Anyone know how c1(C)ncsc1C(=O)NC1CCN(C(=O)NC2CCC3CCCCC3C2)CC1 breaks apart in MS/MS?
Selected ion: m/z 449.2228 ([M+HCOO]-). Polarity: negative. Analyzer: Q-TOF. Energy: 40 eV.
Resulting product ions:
data = [(224.086, 100, "C10H14N3OS-"), (98.007, 74, "C4H4NS-"), (70.996, 5), (125.072, 3, "C6H9N2O-"), (225.085, 2)]
Collision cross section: 288.8
